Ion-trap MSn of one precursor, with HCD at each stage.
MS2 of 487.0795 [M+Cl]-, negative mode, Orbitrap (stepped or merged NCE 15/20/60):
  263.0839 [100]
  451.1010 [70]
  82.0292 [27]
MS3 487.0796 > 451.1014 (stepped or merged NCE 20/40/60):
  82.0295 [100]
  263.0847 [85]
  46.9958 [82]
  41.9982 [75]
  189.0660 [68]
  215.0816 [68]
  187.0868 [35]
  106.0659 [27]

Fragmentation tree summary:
C20H25Cl2N4O2S2- -(ClH)-> C20H24ClN4O2S2-
FORMULA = C20H25ClN4O2S2
SMILES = CCCSc1ncc(Cl)c(C(=O)NC(CCSC)C(=O)Nc2ccc(C)cc2)n1
